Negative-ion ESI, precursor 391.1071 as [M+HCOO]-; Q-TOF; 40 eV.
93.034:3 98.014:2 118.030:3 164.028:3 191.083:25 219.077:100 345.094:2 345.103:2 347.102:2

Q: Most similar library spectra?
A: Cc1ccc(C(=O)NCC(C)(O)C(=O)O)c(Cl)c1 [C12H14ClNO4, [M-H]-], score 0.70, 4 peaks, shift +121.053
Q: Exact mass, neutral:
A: 346.1084
Q: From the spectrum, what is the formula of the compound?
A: C18H19ClN2O3
Q: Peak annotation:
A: 219.077 C11H11N2O3-, 191.083 C10H11N2O2-
Q: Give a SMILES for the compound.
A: COc1ccc(CNC(=O)CNC(=O)c2ccc(C)cc2Cl)cc1
